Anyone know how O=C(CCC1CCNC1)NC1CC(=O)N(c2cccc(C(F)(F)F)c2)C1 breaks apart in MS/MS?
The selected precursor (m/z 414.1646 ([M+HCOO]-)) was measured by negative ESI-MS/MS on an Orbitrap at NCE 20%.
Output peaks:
INTERMEDIATE, 5 to 30%: 44.9978 / 226.0481. DOMINANT, over 30%: 368.1591.
